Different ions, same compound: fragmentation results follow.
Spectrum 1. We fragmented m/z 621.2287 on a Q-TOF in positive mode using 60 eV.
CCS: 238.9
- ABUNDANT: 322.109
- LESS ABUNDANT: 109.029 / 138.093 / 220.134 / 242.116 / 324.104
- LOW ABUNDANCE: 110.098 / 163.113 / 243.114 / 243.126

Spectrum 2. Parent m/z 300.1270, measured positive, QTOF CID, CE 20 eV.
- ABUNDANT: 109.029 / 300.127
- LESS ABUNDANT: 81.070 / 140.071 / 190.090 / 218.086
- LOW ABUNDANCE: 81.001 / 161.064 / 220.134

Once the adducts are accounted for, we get 299.1197 from 621.2287 as [2M+Na]+; 299.1197 from 300.1270 as [M+H]+.
{"formula": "C14H21NO4S", "fragments": "from the [M+H]+ precursor, 218.086 C9H16NO3S+; 190.090 C8H16NO2S+; 140.071 C7H10NO2+; 109.029 C6H5O2+; 81.070 C6H9+", "smiles": "S(C)(=O)(=O)C1CCCCC1N(C)C(=O)c1ccc(C)o1"}
